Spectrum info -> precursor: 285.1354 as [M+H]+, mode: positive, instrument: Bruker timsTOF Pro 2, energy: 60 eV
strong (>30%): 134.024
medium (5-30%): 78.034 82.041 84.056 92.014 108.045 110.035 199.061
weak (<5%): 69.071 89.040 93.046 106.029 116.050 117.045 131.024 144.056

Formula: C15H16N4O2
Smiles: Cc1oc(C#N)cc1C(=O)Nc1ccnn1C(C)C1CC1
